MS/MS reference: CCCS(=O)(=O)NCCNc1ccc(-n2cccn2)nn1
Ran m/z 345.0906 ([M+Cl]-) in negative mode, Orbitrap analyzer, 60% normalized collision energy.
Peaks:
[79.9807, 53] <H2NO2S->,[122.0275, 100] <C3H8NO2S->,
[160.0626, 57] <C7H6N5->
